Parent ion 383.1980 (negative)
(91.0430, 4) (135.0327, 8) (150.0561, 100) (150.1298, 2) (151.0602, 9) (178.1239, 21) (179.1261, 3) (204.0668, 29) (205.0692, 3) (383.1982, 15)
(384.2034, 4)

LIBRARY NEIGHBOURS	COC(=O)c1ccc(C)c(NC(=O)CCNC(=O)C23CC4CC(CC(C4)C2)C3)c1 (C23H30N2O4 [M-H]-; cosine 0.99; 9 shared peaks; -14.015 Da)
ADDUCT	[M-H]-
CANDIDATE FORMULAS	C22H28N2O4 (+1.0 ppm), C16H29N6O3P (+3.6 ppm), C23H29FN2S (+4.5 ppm); 65 CHNOPSFCl formulas within 10 ppm
FORMULA	C22H28N2O4
SMILES	COC(=O)c1cccc(NC(=O)CCNC(=O)C23CC4CC(CC(C4)C2)C3)c1
INSTRUMENT	Bruker timsTOF Pro 2
COLLISION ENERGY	40 eV
CCS	197.2
